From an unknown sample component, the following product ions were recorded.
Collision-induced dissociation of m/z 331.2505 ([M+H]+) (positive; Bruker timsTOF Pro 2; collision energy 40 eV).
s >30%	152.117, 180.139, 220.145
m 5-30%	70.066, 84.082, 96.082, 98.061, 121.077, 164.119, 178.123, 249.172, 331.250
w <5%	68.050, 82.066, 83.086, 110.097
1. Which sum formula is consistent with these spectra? C19H30N4O
2. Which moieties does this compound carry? amide, tertiary amine, piperidine, pyrrolidine, pyrazole
3. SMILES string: O=C(C1CCN(C2CCCCC2)C1)N1CCC(n2cccn2)CC1
